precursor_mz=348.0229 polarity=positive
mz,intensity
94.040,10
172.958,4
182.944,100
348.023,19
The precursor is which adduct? [M+H]+
Neutral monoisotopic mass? 347.0157
Write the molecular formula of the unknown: C16H14BrNO3
Which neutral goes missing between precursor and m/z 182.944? C9H11NO2
Which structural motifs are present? ester; amide; benzene ring; aryl bromide
Canonical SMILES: CCC(=O)Nc1ccc(OC(=O)c2ccccc2Br)cc1
MS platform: Orbitrap ID-X
Energy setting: stepped or merged NCE 20/30/60
